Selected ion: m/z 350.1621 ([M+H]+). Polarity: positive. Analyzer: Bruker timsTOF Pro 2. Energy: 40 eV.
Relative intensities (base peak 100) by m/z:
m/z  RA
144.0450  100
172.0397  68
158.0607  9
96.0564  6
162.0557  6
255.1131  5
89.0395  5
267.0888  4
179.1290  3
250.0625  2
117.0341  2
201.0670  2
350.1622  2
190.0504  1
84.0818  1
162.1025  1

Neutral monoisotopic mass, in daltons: 349.1539. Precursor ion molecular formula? C19H20N5O2+. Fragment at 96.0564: C4H6N3+. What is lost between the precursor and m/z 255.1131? C4H5N3. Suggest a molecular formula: C19H19N5O2. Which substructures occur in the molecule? amide; aniline nitrogen; benzene ring; pyridine; piperidine. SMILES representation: C(=O)(c1cc2ccccc2c(=O)[nH]1)N1CCC(Nc2cccnn2)CC1.
